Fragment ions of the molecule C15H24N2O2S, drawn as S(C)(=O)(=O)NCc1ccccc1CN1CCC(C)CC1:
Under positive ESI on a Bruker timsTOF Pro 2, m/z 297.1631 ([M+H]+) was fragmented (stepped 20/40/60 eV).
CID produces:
91.054:13[C7H7+] 105.070:8[C8H9+] 117.058:6[C8H7N+] 118.066:100[C8H8N+] 120.080:5[C8H10N+] 297.164:69[C15H25N2O2S+]
